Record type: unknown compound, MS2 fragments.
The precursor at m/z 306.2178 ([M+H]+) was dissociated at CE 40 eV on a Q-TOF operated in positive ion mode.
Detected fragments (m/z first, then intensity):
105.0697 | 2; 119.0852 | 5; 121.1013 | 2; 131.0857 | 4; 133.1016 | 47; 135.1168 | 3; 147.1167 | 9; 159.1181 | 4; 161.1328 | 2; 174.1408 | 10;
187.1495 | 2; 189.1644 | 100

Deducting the [M+H]+ adduct from the precursor gives 306.2178 - 1.0073 = 305.2105 Da.
Searched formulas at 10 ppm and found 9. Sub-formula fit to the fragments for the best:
C17H27N3O2 +0.6 ppm, 100%
C14H28FN3O3 -3.1 ppm, 8%
C10H24FN9O +5.7 ppm, 70%
C15H26F3N3 +8.7 ppm, 8%
C13H23N9 +9.4 ppm, 46%
Preferred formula C17H27N3O2 -- +0.6 ppm, RDBE 6, strongest fragment support.
Assign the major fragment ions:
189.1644 C14H21+, loss of C3H7N3O2
174.1408 C13H18+, loss of C4H10N3O2
159.1181 C12H15+, loss of C5H13N3O2
147.1167 C11H15+, loss of C6H13N3O2
135.1168 C10H15+, loss of C7H13N3O2
133.1016 C10H13+, loss of C7H15N3O2
131.0857 C10H11+, loss of C7H17N3O2
119.0852 C9H11+, loss of C8H17N3O2
The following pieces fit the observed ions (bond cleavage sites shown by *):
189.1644 *CCc1c(C)cc(C(C)(C)C)cc1C
174.1408 *Cc1c(C)cc(C(C)(C)C)cc1C
159.1181 *c1c(C)cc(C(C)(C)C)cc1C
135.1168 *CCc1c(C)cc(*)cc1C
Everything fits Cc1cc(C(C)(C)C)cc(C)c1CCNC(=O)CNC(N)=O, a C17H27N3O2 molecule.
